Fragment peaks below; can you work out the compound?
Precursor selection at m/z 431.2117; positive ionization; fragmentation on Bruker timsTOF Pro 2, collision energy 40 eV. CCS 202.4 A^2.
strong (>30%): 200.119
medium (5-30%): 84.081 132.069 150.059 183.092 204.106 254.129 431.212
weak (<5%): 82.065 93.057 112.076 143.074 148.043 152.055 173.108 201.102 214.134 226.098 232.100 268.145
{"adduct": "[M+H]+", "neutral_mass": "430.2039", "fragments": "254.129 C15H16N3O+, 204.106 C9H18NO2S+, 200.119 C12H14N3+, 183.092 C12H11N2+, 150.059 C5H12NO2S+, 148.043 C5H10NO2S+, 84.081 C5H10N+", "diagnostic_ions": "84.081 = tetrahydropyridinium (piperidine type)", "formula": "C22H30N4O3S", "rdbe": "10", "groups": "amide; sulfonamide; benzene ring; piperidine; pyrazole", "smiles": "CCCCS(=O)(=O)N1CCC(C(=O)Nc2c3c(nn2-c2ccccc2)CCC3)CC1", "name": "1-(butane-1-sulfonyl)-N-{2-phenyl-2H,4H,5H,6H-cyclopenta[c]pyrazol-3-yl}piperidine-4-carboxamide"}
